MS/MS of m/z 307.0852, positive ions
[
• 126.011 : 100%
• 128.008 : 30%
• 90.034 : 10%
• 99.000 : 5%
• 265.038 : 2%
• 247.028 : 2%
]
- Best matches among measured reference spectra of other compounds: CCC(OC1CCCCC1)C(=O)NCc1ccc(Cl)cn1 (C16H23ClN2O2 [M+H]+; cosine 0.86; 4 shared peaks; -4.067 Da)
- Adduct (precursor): [M+H]+
- Formulas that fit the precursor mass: C8H21Cl2N4O2P (0.0 ppm), C11H16FN2O5P (-0.5 ppm), C15H15ClN2O3 (+2.6 ppm), C10H16Cl2N6O (+5.4 ppm); 69 CHNOPSFCl formulas within 10 ppm
- Candidate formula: C15H15ClN2O3
- Major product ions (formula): 126.011 C6H5ClN+; 90.034 C6H4N+
- Compound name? propan-2-yl 1-[(5-chloropyridin-2-yl)methyl]-2-oxo-1,2-dihydropyridine-4-carboxylate
- Write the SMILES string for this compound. CC(C)OC(=O)c1ccn(Cc2ccc(Cl)cn2)c(=O)c1
- Instrument: Bruker timsTOF Pro 2
- CE: 40 eV
- Collision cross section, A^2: 172.7
